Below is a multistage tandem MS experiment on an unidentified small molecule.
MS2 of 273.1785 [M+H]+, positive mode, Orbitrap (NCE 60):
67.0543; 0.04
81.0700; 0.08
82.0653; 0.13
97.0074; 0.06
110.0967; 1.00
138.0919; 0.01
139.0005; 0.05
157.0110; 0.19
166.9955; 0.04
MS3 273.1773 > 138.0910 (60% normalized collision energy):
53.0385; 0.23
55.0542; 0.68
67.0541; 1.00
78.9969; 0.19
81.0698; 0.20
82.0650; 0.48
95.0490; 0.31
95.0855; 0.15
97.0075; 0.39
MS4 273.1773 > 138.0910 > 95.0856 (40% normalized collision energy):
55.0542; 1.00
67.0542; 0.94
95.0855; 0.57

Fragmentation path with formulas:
C14H23F2N2O+ -(C6H11F2N)-> C8H12NO+ -(CHNO)-> C7H11+
Candidate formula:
C14H22F2N2O
Output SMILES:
C1CCC2NCCC12C(=O)NCC1(C)CC(F)(F)C1
